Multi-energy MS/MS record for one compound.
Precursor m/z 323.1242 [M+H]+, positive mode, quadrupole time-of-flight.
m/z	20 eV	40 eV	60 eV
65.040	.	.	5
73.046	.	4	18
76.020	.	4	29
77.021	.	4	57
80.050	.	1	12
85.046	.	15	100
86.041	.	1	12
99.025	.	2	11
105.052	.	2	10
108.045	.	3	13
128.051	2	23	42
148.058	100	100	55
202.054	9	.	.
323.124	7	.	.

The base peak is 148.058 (C6H8F2NO+) when the collision energy is low and 85.046 (C5H6F+) when it is high.
Fragments	148.058 C6H8F2NO+, 108.045 C6H6NO+, 86.041 C4H5FN+, 85.046 C5H6F+, 77.021 C3H3F2+, 73.046 C4H6F+
Formula	C13H20F2N2O3S
Smiles	N1(C(=O)N(C2CC2)C2CCS(=O)(=O)C2)CCC(F)(F)CC1
